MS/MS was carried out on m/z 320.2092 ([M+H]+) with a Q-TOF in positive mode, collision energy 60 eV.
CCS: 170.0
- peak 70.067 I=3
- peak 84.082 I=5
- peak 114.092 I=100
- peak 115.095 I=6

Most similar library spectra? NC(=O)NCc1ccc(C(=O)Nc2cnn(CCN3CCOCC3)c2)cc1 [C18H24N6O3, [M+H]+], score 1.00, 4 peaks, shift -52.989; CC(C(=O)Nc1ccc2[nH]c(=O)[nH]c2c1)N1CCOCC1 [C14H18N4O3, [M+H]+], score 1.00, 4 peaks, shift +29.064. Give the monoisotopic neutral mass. 319.2008. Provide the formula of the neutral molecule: C16H25N5O2. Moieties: amide, tertiary amine, piperidine, morpholine. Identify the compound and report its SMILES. CC(C(=O)N1CCC(Nc2cccnn2)CC1)N1CCOCC1.
